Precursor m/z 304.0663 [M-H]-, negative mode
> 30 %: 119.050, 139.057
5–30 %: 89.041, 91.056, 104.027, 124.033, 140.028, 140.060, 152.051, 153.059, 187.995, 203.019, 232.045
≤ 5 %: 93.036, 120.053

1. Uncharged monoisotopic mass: 305.0733
2. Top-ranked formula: C12H16FNO5S
3. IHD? 5
4. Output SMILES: COc1ccc(S(=O)(=O)N(C)C(C)C(=O)O)c(C)c1F
5. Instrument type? Bruker timsTOF Pro 2
6. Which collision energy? 40 eV
7. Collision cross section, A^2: 167.0
